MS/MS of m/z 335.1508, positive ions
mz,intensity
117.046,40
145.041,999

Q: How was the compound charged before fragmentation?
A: [M+H]+
Q: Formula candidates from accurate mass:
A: C19H18N4O2 (+1.6 ppm), C9H16F2N10O2 (+2.8 ppm), C13H25F3O4S (+2.9 ppm), C16H28ClO3P (-8.8 ppm), C8H24ClFN8OS (-9.3 ppm); 57 CHNOPSFCl formulas within 10 ppm
Q: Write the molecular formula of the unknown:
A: C19H18N4O2
Q: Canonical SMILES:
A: CN(C(=O)c1cnn2ccccc12)C1CCN(c2ccccc2)C1=O
Q: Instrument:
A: Bruker timsTOF Pro 2
Q: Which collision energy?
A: 40 eV
Q: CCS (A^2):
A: 180.1
